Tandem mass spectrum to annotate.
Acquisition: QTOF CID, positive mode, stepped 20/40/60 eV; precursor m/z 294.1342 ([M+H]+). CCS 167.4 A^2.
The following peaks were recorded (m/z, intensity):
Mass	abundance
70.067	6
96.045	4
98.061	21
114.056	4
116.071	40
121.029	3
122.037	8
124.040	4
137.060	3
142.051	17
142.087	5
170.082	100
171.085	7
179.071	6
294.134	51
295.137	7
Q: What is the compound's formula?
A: C15H19NO5
Q: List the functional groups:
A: carboxylic acid, amide, methoxy, benzene ring, pyrrolidine
Q: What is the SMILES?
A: COc1ccccc1OCCC(=O)N1CCC(C(=O)O)C1
